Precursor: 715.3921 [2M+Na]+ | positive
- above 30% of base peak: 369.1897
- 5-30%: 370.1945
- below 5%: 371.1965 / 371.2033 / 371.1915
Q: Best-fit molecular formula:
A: C18H26N4O3
Q: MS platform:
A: Bruker timsTOF Pro 2
Q: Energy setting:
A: 20 eV
Q: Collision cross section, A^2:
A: 268.6
